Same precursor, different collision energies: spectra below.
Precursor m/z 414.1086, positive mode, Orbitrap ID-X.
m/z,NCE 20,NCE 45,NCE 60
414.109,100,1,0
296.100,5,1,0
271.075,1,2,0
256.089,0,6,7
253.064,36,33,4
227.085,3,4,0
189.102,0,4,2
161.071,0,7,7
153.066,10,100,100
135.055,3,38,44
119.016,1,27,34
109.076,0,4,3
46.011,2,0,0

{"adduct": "[M+H]+", "formula": "C18H18F3N3O3S", "smiles": "O=C(Nc1ccccc1C(F)(F)F)c1c2c(nn1C1CCS(=O)(=O)C1)CCC2"}
